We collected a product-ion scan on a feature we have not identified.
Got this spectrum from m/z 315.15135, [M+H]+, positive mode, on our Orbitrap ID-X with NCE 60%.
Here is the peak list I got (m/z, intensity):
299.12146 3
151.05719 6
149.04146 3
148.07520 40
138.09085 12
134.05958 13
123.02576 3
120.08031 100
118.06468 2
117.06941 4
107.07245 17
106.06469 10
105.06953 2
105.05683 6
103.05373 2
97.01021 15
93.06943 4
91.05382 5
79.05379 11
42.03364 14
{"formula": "C18H22N2OS", "smiles": "CN(C)c1cccc(C(=O)N2CCC(c3ccsc3)CC2)c1"}
